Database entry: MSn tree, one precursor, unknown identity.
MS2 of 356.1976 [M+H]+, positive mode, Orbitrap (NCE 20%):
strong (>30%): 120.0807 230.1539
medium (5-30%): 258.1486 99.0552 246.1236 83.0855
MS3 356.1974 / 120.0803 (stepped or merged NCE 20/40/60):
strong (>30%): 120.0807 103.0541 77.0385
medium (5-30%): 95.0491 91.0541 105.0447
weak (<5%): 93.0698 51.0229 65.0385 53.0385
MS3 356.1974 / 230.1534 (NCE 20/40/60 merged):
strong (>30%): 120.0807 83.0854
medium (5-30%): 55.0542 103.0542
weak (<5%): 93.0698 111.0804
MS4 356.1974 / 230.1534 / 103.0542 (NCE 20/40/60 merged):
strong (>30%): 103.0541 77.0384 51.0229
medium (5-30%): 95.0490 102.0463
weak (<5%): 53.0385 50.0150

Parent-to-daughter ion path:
C20H26N3O3+, minus C12H16N2O3 gives C8H10N+
C20H26N3O3+, minus C5H6N2O2 gives C15H20NO+, minus C7H13NO gives C8H7+
Give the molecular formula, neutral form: C20H25N3O3. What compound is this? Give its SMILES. Cc1cc(NC(=O)C(Cc2ccccc2)NC(=O)C2CCCCC2)no1.
